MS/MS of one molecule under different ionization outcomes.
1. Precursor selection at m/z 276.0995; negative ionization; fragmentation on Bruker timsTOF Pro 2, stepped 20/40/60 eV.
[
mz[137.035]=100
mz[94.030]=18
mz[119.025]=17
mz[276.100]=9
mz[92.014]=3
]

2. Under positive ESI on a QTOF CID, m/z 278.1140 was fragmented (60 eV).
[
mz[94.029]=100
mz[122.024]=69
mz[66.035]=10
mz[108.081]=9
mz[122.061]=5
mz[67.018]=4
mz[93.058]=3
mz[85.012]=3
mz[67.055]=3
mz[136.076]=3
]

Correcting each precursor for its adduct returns 277.1068 from 276.0995 as [M-H]-, 277.1067 from 278.1140 as [M+H]+.
- Elemental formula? C13H15N3O4
- Fragment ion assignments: from the [M-H]- precursor, 137.035 C6H5N2O2-, 119.025 C6H3N2O-, 94.030 C5H4NO-
- Proposed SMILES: CC(C)N1C(=O)CC(NC(=O)c2cccnc2O)C1=O
